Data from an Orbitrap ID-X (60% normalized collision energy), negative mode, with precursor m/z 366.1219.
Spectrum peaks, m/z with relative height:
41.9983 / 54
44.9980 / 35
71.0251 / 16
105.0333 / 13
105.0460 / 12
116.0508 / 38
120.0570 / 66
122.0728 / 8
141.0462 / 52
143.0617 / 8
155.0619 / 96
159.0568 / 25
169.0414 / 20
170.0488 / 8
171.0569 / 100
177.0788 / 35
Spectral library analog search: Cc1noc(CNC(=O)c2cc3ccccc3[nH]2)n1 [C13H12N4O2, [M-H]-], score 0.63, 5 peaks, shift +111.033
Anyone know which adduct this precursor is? [M+HCOO]-
Identify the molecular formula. C17H15N5O2
Assigned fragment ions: 177.0788 C8H9N4O-, 171.0569 C10H7N2O-, 159.0568 C9H7N2O-, 155.0619 C10H7N2-, 141.0462 C9H5N2-, 120.0570 C6H6N3-, 116.0508 C8H6N-, 41.9983 CNO-
Elucidated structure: Cn1cccc1-c1noc(CNC(=O)c2ccc3[nH]ccc3c2)n1
